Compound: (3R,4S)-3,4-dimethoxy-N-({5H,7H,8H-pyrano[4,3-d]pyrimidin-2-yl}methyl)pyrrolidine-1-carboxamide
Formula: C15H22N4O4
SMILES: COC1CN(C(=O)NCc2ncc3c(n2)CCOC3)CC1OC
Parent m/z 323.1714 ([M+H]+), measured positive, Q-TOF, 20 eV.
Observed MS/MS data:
100.0764 (4) "C5H10NO+"
132.1026 (81) "C6H14NO2+"
162.0674 (2) "C8H8N3O+"
192.0776 (100) "C9H10N3O2+"
323.1723 (17) "C15H23N4O4+"
Ion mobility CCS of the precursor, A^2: 179.2
